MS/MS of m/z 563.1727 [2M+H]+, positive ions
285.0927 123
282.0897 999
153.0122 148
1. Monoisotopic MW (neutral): 281.0819
2. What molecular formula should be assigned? C14H16ClNO3
3. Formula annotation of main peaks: 282.0897 C14H17ClNO3+; 153.0122 C8H6ClO+
4. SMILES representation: Cc1ccc(C(=O)N(CC(=O)O)CC2CC2)c(Cl)c1
5. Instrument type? Bruker timsTOF Pro 2
6. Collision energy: stepped 20/40 eV
7. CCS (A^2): 221.8
